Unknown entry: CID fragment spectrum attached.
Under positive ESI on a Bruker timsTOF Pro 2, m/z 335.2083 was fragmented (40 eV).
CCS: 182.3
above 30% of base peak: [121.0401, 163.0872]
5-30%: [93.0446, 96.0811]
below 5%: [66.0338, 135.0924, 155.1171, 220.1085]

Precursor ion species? [M+H]+. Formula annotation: C17H26N4O3. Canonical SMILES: CNC(=O)CC1(O)CCCN(C(=O)c2ccc(NC(C)C)nc2)C1.
